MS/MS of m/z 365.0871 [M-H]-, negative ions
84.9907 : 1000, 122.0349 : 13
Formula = C16H13F3N4O3
Fragments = 84.9907 CF3O-
Rdbe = 11
Groups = amide; methoxy; benzene ring; pyridine; trifluoromethyl
Smiles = COc1ccc(OC(F)(F)F)c(C(=O)Nc2ccc3nc(C)nn3c2)c1
Instrument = Bruker timsTOF Pro 2
Collision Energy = 60 eV
Ccs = 182.0
